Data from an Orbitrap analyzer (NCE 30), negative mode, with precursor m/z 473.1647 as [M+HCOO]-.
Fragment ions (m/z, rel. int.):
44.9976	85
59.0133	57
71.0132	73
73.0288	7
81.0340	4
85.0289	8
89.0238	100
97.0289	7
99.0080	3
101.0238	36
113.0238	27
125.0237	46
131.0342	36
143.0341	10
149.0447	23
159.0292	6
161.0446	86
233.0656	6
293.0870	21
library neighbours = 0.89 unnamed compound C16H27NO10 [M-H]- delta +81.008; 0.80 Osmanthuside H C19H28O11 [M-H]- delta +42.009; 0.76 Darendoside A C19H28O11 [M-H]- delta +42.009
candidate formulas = C21H29FO6S (-0.9 ppm), C21H30Cl2F4 (+1.0 ppm), C25H30ClO2P (-1.6 ppm), C18H31Cl2F5O (-1.7 ppm), C20H28O10 (-4.1 ppm); 90 CHNOPSFCl formulas within 5 ppm
formula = C20H28O10
fragments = 161.0446 C6H9O5-; 131.0342 C5H7O4-; 125.0237 C6H5O3-; 101.0238 C4H5O3-; 89.0238 C3H5O3-; 71.0132 C3H3O2-; 59.0133 C2H3O2-; 44.9976 CHO2-
np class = Shikimates and Phenylpropanoids / Phenylpropanoids (C6-C3) / Cinnamic acids and derivatives
smiles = OCC1OC(OCC2OC(OCC=Cc3ccccc3)C(O)C(O)C2O)C(O)C1O
name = Rosarin
reported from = Rhodiola rosea, Rhodiola sachalinensis, Rhodiola crenulata, Juniperus phoenicea and others
